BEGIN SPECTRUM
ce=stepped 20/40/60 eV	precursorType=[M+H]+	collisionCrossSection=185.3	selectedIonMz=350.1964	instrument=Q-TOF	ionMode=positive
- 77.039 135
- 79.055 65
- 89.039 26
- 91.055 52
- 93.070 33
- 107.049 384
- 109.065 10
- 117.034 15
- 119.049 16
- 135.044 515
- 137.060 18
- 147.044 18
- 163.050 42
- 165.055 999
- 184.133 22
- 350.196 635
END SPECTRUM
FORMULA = C19H27NO5
GROUPS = carboxylic acid; methoxy; tertiary amine; benzene ring; morpholine
SMILES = COc1ccc(C(=O)O)cc1CN1CCOCC1CC1CCOCC1
